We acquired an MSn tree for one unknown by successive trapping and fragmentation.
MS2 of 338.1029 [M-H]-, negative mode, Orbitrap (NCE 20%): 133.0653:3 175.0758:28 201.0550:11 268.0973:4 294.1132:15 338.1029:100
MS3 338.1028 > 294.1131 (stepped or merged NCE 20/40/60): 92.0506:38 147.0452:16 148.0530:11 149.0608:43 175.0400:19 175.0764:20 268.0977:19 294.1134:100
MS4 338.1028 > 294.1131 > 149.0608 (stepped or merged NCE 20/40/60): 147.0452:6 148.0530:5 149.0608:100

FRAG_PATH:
C19H16NO5- -(CO2)-> C18H16NO3- -(C9H7NO)-> C9H9O2-
FORMULA: C19H17NO5
SMILES: O1CCOc2ccc(C3CC3C(=O)Nc3ccc(C(=O)O)cc3)cc21
